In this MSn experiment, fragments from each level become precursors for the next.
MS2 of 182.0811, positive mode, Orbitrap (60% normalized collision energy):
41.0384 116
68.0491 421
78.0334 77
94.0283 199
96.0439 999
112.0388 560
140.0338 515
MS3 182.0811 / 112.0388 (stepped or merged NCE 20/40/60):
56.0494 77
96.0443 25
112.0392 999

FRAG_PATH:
C9H12NO3+, minus C4H6O gives C5H6NO2+
- So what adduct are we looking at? [M+H]+
- Molecular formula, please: C9H11NO3
- What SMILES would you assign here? CC(C)Oc1cncc(C(=O)O)c1
- Structure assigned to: 5-Isopropoxynicotinic acid
